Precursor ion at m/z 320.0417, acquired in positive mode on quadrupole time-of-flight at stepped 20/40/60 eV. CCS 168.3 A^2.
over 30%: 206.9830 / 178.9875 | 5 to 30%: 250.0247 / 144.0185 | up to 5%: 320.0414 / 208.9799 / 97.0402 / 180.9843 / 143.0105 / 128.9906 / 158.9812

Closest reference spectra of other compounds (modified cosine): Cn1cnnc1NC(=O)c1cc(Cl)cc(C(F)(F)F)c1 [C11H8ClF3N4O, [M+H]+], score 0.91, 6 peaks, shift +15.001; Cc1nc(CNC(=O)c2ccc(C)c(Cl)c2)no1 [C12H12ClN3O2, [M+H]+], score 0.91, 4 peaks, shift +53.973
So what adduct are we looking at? [M+H]+
Formula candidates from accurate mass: C14H13Cl2F2NO (+0.6 ppm), C8H11ClN7O3P (-1.7 ppm), C12H9ClF3N3O2 (+2.8 ppm), C11H14Cl2F3NO2 (-3.0 ppm), C7H10Cl2F3N7 (+5.5 ppm); 76 CHNOPSFCl formulas within 10 ppm
Formula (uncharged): C12H9ClF3N3O2
Major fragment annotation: 250.0247 C10H8ClF3NO+; 206.9830 C8H3ClF3O+; 178.9875 C7H3ClF3+
RDBE: 8
2D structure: CC(NC(=O)c1cc(Cl)cc(C(F)(F)F)c1)c1ncon1
